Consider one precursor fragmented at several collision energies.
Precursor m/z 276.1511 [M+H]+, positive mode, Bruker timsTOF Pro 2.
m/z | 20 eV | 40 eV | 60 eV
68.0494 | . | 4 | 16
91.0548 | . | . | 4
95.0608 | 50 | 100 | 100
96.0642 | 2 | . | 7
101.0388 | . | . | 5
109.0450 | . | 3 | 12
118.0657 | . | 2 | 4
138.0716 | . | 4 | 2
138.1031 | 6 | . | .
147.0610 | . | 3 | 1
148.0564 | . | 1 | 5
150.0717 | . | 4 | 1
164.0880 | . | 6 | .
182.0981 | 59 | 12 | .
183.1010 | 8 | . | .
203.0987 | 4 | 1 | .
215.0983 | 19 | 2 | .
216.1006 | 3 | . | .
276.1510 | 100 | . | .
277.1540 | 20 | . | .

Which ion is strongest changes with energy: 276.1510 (C15H19FN3O+) at the low end, 95.0608 (C5H7N2+) at the high end.
fragments	215.0983 C13H12FN2+, 182.0981 C10H13FNO+, 109.0450 C7H6F+, 95.0608 C5H7N2+, 68.0494 C4H6N+
formula	C15H18FN3O
smiles	Cc1c[nH]nc1CN1CCOC(c2cccc(F)c2)C1
